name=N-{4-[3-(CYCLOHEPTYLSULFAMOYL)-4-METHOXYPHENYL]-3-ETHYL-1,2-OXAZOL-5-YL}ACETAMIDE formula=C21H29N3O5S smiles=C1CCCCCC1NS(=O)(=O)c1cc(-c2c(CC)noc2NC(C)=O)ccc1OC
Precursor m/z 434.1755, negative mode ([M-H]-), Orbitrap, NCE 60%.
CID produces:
* 267.0924 -> 100
* 293.0956 -> 72
* 123.0081 -> 43
* 41.9980 -> 32
* 176.0742 -> 23
* 63.9619 -> 20
* 305.0957 -> 11
* 139.0029 -> 9
* 64.9697 -> 8
* 159.0682 -> 8
* 146.0240 -> 7
* 202.0738 -> 7
* 201.0296 -> 6
* 333.1270 -> 6
* 186.9698 -> 4
* 319.1110 -> 4
